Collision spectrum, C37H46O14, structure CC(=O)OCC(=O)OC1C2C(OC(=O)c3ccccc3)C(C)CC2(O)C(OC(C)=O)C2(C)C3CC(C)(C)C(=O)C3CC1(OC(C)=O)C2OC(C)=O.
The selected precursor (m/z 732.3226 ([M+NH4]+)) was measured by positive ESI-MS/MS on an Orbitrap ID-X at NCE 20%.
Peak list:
105.033 <11>
267.175 <35>
277.159 <22>
295.169 <100>
313.180 <41>
337.180 <13>
355.190 <46>
655.274 <15>
